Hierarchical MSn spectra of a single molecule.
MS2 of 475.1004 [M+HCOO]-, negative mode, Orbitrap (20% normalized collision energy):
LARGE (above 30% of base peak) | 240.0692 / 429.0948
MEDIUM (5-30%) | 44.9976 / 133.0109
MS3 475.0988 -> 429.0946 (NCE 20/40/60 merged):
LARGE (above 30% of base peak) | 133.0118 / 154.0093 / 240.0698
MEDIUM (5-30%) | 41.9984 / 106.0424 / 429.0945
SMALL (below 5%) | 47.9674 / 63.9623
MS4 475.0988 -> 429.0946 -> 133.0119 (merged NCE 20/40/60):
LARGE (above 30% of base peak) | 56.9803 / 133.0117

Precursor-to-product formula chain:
C22H23N2O6S2- -(CH2O2)-> C21H21N2O4S2- -(C13H16N2O4S)-> C8H5S-
1. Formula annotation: C21H22N2O4S2
2. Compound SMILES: O=C(NCCc1ccc(S(=O)(=O)N2CCOCC2)cc1)c1cc2ccccc2s1
